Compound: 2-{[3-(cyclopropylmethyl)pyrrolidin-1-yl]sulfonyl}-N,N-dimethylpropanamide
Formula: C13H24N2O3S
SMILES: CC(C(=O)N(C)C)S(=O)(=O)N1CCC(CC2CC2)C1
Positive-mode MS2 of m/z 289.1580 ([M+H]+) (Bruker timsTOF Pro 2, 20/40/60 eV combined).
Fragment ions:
mz=70.066, h=3
mz=72.045, h=7
mz=72.081, h=54
mz=100.076, h=31
mz=126.128, h=49
mz=152.144, h=3
mz=164.038, h=100
mz=289.159, h=6
